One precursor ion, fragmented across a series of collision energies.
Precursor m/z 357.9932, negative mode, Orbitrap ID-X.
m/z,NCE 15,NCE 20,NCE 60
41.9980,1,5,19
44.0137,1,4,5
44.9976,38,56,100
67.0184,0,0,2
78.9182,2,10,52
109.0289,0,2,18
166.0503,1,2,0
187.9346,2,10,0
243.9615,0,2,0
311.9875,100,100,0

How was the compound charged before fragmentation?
[M+HCOO]-
Annotate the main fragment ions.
311.9875 C12H11BrNO4-, 109.0289 C6H5O2-, 78.9182 Br-, 41.9980 CNO-
Molecular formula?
C12H12BrNO4
Identify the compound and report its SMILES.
O=C(NCCC(O)c1ccco1)c1ccc(Br)o1
